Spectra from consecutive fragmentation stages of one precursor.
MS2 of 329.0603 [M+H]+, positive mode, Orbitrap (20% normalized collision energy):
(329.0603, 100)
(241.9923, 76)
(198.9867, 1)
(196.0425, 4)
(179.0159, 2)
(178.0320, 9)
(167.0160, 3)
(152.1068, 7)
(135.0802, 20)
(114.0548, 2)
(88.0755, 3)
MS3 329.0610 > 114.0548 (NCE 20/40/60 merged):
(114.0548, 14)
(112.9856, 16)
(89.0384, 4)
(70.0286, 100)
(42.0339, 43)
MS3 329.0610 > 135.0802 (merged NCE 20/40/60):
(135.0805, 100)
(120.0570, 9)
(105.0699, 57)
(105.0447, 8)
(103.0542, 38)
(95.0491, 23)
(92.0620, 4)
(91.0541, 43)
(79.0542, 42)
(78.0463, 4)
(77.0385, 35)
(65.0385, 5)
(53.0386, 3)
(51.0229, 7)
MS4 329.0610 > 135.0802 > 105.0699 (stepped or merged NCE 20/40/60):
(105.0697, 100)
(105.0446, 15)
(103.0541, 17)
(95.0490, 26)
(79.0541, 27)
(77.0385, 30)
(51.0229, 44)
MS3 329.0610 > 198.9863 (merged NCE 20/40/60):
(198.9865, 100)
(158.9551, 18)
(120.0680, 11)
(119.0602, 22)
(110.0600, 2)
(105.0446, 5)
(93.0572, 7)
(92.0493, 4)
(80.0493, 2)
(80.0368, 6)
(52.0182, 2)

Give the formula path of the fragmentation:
C12H18BrN4O2+ -(C7H10BrN3)-> C5H8NO2+
C12H18BrN4O2+ -(C5H10N2O2)-> C7H8BrN2+
Formula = C12H17BrN4O2
Smiles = O=C(N1CCOCC1)N1CC(Cn2cc(Br)cn2)C1
